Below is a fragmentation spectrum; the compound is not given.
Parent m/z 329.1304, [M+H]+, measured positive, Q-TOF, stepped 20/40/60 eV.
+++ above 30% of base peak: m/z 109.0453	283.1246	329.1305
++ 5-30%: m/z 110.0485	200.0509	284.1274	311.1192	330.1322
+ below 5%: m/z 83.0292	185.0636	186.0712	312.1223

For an [M+H]+ ion, the uncharged species has mass 329.1304 - 1.0073 = 328.1231 Da.
Elemental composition C18H17FN2O3 (+2.4 ppm, RDBE 11), picked from 62 formulas within 10 ppm.
Assign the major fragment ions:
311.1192 C18H16FN2O2+, loss of water (H2O)
283.1246 C17H16FN2O+, loss of formic acid (or H2O + CO) (CH2O2)
186.0712 C12H9FN+, loss of C6H9NO3
109.0453 C7H6F+, loss of C11H12N2O3; fluorobenzyl
Fragment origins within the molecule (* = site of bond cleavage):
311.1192 *C(=O)c1cc(C(=O)N(Cc2ccc(F)cc2)CC2CC2)ccn1
283.1246 *c1cc(C(=O)N(Cc2ccc(F)cc2)CC2CC2)ccn1
109.0453 *Cc1ccc(F)cc1
The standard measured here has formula C18H17FN2O3 and structure O=C(O)c1cc(C(=O)N(Cc2ccc(F)cc2)CC2CC2)ccn1.
